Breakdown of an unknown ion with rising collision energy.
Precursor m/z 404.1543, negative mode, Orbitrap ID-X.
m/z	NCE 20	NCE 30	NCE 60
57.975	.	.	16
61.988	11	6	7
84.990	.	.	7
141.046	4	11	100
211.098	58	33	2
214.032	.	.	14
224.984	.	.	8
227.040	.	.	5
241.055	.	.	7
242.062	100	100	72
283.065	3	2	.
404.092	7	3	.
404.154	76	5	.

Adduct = [M-H]-
Fragments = 211.098 C12H11N4-; 57.975 CNS-
Formula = C22H23N5OS
Smiles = [nH]1cc(-c2nnc(SCC(=O)NCCc3ccccc3)n2CC)c2ccccc12
